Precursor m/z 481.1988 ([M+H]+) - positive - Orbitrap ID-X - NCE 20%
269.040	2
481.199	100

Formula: C22H37BrN4OSi
Smiles: CCCCNc1ncc2c(Br)cn(C3CCC(O[Si](C)(C)C(C)(C)C)CC3)c2n1
